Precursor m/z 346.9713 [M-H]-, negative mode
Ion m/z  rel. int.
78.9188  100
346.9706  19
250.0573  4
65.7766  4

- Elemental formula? C11H13BrN2O4S
- Give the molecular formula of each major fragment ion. 78.9188 Br-
- Class-specific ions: 78.9188 = bromide
- Elucidated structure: CCOC(=O)c1nc(NC(=O)C2CCCO2)sc1Br
- Which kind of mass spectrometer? Bruker timsTOF Pro 2
- CE: 20/40/60 eV combined
- Collision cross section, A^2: 172.0
